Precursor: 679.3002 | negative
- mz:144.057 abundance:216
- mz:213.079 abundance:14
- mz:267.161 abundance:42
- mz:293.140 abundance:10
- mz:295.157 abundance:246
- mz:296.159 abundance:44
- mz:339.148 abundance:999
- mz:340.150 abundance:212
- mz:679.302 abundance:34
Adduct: [2M-H]-
Formula: C18H20N4O3
Fragments: 339.148 C18H19N4O3-, 295.157 C17H19N4O-, 144.057 C8H6N3-
Smiles: O=C(O)C1CC2CCCCC2N1C(=O)c1ccc(-c2ncn[nH]2)cc1
Name: 1-[4-(1H-1,2,4-triazol-5-yl)benzoyl]-octahydro-1H-indole-2-carboxylic acid
Instrument: Bruker timsTOF Pro 2
Collision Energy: 20/40/60 eV combined
Ccs: 254.2
